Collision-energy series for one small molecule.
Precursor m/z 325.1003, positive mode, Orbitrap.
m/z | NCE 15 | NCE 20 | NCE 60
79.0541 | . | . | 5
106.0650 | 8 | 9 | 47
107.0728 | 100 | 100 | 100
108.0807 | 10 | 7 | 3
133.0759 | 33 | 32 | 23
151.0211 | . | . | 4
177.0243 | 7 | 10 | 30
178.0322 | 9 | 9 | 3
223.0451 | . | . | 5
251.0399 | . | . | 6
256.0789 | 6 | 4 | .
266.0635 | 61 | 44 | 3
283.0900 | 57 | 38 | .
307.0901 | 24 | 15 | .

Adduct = [M+H]+
Formula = C18H16N2O2S
Smiles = CC(=O)Oc1c(C=NN(C)c2ccccc2)sc2ccccc12
